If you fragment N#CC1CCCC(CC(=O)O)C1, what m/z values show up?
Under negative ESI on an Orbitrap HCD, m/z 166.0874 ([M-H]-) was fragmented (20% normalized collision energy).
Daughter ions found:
41.9980 2
120.0816 13 C8H10N-
122.0972 34 C8H12N-
166.0870 100 C9H12NO2-
